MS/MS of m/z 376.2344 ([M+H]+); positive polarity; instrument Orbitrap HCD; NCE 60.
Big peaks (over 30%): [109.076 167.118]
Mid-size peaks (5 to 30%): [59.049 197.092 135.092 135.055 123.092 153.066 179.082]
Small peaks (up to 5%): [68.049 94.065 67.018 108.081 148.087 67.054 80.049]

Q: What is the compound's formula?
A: C19H29N5O3
Q: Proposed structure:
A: COCCn1nc(C)c(CN(C)C(=O)c2n[nH]c3c2CC(C)OC3C)c1C
